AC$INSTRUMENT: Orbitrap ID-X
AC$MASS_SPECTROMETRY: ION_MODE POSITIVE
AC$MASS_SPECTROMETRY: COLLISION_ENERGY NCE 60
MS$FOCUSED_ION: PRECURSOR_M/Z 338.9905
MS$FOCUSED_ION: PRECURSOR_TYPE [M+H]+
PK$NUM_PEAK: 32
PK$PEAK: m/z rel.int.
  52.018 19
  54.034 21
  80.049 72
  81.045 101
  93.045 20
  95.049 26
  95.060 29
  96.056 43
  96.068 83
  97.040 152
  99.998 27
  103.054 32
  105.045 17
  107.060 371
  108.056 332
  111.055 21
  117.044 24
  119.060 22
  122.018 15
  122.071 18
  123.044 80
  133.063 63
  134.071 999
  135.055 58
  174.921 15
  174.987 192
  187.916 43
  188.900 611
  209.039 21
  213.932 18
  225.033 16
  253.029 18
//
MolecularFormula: C12H11BrN4OS. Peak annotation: 188.900 C5H2BrOS+, 134.071 C7H8N3+, 107.060 C6H7N2+. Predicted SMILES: O=C(NC1CN(c2cnccn2)C1)c1cc(Br)cs1. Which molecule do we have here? 4-bromo-N-[1-(pyrazin-2-yl)azetidin-3-yl]thiophene-2-carboxamide.
